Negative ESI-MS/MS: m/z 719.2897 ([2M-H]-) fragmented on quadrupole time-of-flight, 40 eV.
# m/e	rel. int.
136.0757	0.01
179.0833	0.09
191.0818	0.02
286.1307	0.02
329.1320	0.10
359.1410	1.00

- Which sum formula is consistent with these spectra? C19H21FN2O4
- Present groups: phenol, urea, benzene ring, aryl fluoride
- Exam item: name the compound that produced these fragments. 1-[2-(6-fluoro-2,4-dihydro-1,3-benzodioxin-8-yl)ethyl]-3-[(3-hydroxyphenyl)methyl]-3-methylurea
- Tentative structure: CN(Cc1cccc(O)c1)C(=O)NCCc1cc(F)cc2c1OCOC2
